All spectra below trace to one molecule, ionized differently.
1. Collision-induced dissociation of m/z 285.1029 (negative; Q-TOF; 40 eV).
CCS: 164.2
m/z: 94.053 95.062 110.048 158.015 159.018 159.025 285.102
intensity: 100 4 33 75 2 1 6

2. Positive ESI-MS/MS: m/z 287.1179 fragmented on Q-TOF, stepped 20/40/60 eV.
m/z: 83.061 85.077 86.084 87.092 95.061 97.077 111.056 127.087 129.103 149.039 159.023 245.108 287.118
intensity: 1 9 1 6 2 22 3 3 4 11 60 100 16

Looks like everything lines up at 286.1102 from 285.1029 as [M-H]-, 286.1106 from 287.1179 as [M+H]+ neutral.
Question: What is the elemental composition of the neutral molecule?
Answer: C11H18N4O3S
Question: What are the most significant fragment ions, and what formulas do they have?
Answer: from the [M-H]- precursor, 158.015 C5H6N2O2S-; 110.048 C5H6N2O-; 95.062 C5H7N2-
Question: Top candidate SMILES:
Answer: CC(=O)N1CCN(S(=O)(=O)c2c(C)n[nH]c2C)CC1
